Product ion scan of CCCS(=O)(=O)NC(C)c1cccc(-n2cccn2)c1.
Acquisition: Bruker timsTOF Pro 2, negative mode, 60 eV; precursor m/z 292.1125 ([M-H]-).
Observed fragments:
63.9633 100 O2S-
64.9706 39 HO2S-
67.0308 80 C3H3N2-
77.9791 8 CH2O2S-
104.9898 5 C2H3NO2S-
107.0172 11 C3H7O2S-
116.0509 2 C8H6N-
142.0655 8
143.0616 32 C9H7N2-
CCS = 170.6
